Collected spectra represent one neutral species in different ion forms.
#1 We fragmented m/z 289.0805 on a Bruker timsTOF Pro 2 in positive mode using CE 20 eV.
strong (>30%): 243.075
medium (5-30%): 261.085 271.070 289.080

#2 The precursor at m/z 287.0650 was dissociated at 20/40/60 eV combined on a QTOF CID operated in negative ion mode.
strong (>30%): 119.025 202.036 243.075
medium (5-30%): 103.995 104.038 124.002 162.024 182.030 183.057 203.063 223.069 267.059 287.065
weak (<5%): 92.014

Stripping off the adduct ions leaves 288.0732 from 289.0805 as [M+H]+; 288.0723 from 287.0650 as [M-H]-.
Molecular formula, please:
C12H11F3N2O3
Peak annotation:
from the [M-H]- precursor, 267.059 C12H9F2N2O3-; 243.075 C11H10F3N2O-; 202.036 C8H5F3N2O-; 182.030 C8H4F2N2O-; 119.025 C6H3N2O-
SMILES:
C=CCN(CC(F)(F)F)C(=O)c1ccnc(C(=O)O)c1
